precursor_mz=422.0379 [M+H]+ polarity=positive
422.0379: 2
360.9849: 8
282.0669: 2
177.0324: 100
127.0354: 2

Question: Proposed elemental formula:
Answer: C17H16BrF4NO2
Question: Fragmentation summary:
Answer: 360.9849 C15H10BrF4O+; 177.0324 C8H5F4+
Question: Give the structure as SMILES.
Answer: OCCNCc1cc(Br)ccc1OCc1ccc(F)c(C(F)(F)F)c1
Question: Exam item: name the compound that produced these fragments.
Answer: USP25/28 inhibitor AZ1
Question: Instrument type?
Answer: Orbitrap ID-X
Question: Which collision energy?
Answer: NCE 20/30/60 merged
